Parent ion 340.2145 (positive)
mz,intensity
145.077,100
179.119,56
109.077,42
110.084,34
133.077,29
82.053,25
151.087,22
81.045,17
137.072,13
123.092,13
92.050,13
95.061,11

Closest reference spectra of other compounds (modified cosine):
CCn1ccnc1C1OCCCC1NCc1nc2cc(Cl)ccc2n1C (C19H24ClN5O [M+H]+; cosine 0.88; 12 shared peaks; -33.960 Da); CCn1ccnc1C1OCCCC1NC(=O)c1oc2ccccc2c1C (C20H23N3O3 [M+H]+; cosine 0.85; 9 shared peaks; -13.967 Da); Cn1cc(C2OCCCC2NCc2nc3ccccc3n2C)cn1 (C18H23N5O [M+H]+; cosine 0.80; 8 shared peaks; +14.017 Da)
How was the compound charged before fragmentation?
[M+H]+
What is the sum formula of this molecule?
C19H25N5O
MS2 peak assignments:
179.119 C10H15N2O+; 145.077 C9H9N2+; 109.077 C6H9N2+
Resolved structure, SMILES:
CCn1ccnc1C1OCCCC1NCc1nc2ccccc2n1C
What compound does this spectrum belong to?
(2S,3S)-2-(1-ethyl-1H-imidazol-2-yl)-N-[(1-methyl-1H-1,3-benzodiazol-2-yl)methyl]oxan-3-amine
Instrument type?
Bruker timsTOF Pro 2
CE:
60 eV
